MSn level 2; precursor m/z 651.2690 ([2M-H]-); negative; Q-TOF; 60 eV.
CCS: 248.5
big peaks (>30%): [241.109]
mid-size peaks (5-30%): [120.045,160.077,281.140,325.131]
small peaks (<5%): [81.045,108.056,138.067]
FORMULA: C17H18N4O3
GROUPS: carboxylic acid, amide, benzene ring
SMILES: O=C(O)c1cccc(C(=O)NCc2nnc(C3CC3)n2C2CC2)c1
